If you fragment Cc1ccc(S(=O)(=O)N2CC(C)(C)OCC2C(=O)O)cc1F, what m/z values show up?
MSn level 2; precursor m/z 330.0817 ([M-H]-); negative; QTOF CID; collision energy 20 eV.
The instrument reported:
Peak	m/z	Intensität	Zuordnung
1	173.008	30	C7H6FO2S-
2	189.003	19
3	214.034	100	C9H9FNO2S-
4	330.083	20	C14H17FNO5S-
CCS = 173.9
